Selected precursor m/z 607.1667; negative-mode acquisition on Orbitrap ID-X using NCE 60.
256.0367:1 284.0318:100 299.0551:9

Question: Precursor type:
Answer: [M-H]-
Question: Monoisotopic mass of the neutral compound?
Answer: 608.1741
Question: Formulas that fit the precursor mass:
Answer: C28H32O15 (-0.2 ppm), C28H31F2N2O9P (+0.7 ppm), C24H37ClF3O10P (-4.1 ppm); 466 CHNOPSFCl formulas within 5 ppm
Question: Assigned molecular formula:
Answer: C28H32O15
Question: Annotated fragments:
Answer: 299.0551 C16H11O6-, 284.0318 C15H8O6-
Question: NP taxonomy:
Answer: Shikimates and Phenylpropanoids / Flavonoids
Question: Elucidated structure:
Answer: OC1C(OCC2OC(Oc3cc(O)c4c(=O)cc(-c5ccc(OC)c(O)c5)oc4c3)C(O)C(O)C2O)OC(C)C(O)C1O
Question: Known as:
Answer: diosmin
Question: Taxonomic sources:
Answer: Citrus reticulata, Citrus deliciosa, among others
